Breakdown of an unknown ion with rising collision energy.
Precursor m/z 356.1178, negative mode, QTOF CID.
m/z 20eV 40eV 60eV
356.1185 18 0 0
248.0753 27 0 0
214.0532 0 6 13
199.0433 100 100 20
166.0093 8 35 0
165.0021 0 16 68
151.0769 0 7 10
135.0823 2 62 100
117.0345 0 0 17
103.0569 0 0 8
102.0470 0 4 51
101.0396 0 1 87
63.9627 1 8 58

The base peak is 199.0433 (C9H11O3S-) when the collision energy is low and 135.0823 (C9H11O-) when it is high.
adduct: [M-H]-
fragments: 248.0753 C13H14NO2S-, 214.0532 C9H12NO3S-, 199.0433 C9H11O3S-, 166.0093 C8H6O2S-, 165.0021 C8H5O2S-, 135.0823 C9H11O-, 117.0345 C8H5O-, 102.0470 C8H6-
formula: C16H23NO6S
smiles: COCCc1ccc(S(=O)(=O)N2CCCC2(COC)C(=O)O)cc1
name: 1-[4-(2-methoxyethyl)benzenesulfonyl]-2-(methoxymethyl)pyrrolidine-2-carboxylic acid
